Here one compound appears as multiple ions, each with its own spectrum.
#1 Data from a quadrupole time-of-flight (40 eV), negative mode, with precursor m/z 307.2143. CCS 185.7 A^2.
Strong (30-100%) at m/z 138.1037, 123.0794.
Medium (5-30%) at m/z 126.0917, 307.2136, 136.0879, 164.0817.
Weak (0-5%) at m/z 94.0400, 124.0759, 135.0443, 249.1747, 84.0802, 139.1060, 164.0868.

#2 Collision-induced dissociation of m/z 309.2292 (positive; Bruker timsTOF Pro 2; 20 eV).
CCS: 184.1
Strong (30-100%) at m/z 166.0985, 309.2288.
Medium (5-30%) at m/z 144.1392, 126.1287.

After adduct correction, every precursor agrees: 308.2216 from 307.2143 as [M-H]-; 308.2219 from 309.2292 as [M+H]+.
Formula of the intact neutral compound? C16H28N4O2. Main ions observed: from the [M-H]- precursor, 164.0817 C8H10N3O-; 138.1037 C7H12N3-; 136.0879 C7H10N3-; 126.0917 C7H12NO-. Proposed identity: 2,2,6,6-tetramethyl-N-(1-methyl-3-propyl-1H-pyrazol-5-yl)morpholine-4-carboxamide. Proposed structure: CCCc1cc(NC(=O)N2CC(C)(C)OC(C)(C)C2)n(C)n1.
